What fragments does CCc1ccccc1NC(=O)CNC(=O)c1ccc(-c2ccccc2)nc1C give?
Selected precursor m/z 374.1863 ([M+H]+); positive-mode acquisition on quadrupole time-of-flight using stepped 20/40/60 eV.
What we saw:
strong (>30%): 168.081 196.076 225.103 374.188
medium (5-30%): 141.070 167.073 253.098
weak (<5%): 115.054
